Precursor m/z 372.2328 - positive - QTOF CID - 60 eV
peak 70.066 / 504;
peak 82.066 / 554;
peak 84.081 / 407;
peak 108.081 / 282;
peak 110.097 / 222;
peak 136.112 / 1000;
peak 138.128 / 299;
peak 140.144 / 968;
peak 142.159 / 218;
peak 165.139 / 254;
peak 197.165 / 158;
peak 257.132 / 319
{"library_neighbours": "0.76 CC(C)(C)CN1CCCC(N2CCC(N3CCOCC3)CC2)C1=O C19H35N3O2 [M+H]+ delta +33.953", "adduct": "[M+H]+", "formula": "C18H33N3O3S", "fragments": "257.132 C12H21N2O2S+, 140.144 C9H18N+, 138.128 C9H16N+, 136.112 C9H14N+, 108.081 C7H10N+, 84.081 C5H10N+, 82.066 C5H8N+, 70.066 C4H8N+", "groups": "lactam, tertiary amine, sulfonamide, piperidine", "name": "2-[1'-(2,2-dimethylpropyl)-2'-oxo-[1,3'-bipiperidin]-4-yl]-1lambda6,2-thiazolidine-1,1-dione", "smiles": "CC(C)(C)CN1CCCC(N2CCC(N3CCCS3(=O)=O)CC2)C1=O"}
